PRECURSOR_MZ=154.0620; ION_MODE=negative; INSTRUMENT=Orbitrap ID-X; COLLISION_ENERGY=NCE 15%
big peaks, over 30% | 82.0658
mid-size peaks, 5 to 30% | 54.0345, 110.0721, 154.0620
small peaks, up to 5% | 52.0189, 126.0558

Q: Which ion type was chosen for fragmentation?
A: [M-H]-
Q: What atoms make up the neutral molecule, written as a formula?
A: C6H9N3O2
Q: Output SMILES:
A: CCn1nnc(C)c1C(=O)O
